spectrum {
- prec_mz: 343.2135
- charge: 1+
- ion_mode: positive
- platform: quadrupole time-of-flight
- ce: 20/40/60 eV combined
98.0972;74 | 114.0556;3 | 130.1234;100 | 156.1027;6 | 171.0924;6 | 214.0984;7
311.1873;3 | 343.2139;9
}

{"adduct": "[M+H]+", "formula": "C19H26N4O2", "groups": "methoxy, urea, benzene ring, piperidine, pyrazole", "smiles": "COC1CCN(C(=O)NCCc2ccc(-n3cccn3)cc2)C(C)C1"}
